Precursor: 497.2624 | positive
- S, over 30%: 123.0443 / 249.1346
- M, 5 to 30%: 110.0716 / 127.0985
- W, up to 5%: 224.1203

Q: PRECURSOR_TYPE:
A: [2M+H]+
Q: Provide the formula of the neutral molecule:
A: C12H16N4O2
Q: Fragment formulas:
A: 249.1346 C12H17N4O2+; 127.0985 C5H11N4+; 123.0443 C7H7O2+
Q: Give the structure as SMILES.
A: Cc1coc(C)c1C(=O)NCc1nnc(C)n1C
Q: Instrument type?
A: Bruker timsTOF Pro 2
Q: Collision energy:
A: 40 eV
Q: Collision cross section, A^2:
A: 214.7
